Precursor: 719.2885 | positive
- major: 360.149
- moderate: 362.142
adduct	[2M+H]+
neutral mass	359.1416
formula	C17H21N5O2S
instrument	Bruker timsTOF Pro 2
collision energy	20 eV
ccs	254.5
